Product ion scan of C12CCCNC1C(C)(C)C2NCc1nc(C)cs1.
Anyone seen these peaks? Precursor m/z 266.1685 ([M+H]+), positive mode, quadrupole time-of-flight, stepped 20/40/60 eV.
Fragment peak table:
big peaks: 138.1284 [C9H16N+]
mid-size peaks: 82.0661 [C5H8N+], 83.0736 [C5H9N+], 93.0706 [C7H9+], 94.0660 [C6H8N+], 123.1048 [C8H13N+], 167.1551 [C10H19N2+], 266.1695 [C14H24N3S+]
Ion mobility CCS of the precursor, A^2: 162.1
